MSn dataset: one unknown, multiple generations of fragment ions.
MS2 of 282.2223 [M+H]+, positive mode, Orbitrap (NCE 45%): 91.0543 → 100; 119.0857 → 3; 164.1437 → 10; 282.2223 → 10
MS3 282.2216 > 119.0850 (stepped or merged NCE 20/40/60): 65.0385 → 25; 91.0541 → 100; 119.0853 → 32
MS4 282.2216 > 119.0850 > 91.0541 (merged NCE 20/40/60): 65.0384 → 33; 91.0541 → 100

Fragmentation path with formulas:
C20H28N+ -(C11H17N)-> C9H11+ -(C2H4)-> C7H7+
1. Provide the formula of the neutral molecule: C20H27N
2. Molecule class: Benzenoids > Benzene and substituted derivatives > Phenylpropylamines
3. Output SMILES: CCN(CCCc1ccccc1)CCCc1ccccc1
4. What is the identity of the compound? Alverine
